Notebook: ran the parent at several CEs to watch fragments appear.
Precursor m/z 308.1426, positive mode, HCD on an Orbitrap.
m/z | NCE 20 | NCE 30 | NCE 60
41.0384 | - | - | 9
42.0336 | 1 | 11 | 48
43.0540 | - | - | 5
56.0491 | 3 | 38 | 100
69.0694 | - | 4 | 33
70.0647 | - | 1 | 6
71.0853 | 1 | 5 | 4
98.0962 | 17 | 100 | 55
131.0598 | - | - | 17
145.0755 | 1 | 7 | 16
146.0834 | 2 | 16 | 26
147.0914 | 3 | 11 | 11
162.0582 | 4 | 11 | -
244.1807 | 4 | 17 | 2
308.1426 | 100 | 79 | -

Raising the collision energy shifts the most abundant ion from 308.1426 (C15H22N3O2S+) to 56.0491 (C3H6N+).
1. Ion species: [M+H]+
2. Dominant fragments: 162.0582 C6H12NO2S+; 147.0914 C9H11N2+; 146.0834 C9H10N2+; 145.0755 C9H9N2+; 131.0598 C8H7N2+; 98.0962 C6H12N+; 69.0694 C5H9+; 56.0491 C3H6N+
3. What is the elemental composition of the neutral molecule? C15H21N3O2S
4. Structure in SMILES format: c1(C)cc2ncn(S(=O)(=O)N3CCC(C)CC3)c2cc1C
